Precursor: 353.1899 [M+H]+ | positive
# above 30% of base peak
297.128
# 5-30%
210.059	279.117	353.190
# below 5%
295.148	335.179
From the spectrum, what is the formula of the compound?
C18H28N2O3S
MS2 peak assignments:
297.128 C14H21N2O3S+; 295.148 C15H23N2O2S+; 279.117 C14H19N2O2S+; 210.059 C10H12NO2S+
Structural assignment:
C1(C)(C)OC(C)(C)CC1NCc1cccc(N2CCCS2(=O)=O)c1
Which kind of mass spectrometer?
Bruker timsTOF Pro 2
Which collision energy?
20 eV
CCS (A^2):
183.2
